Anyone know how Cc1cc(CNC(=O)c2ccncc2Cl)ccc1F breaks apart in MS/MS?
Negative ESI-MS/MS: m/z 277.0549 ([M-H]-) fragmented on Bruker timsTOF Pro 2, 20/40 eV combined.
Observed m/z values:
277.057|5
164.052|10
136.058|19
136.053|4
111.997|100
CCS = 164.0
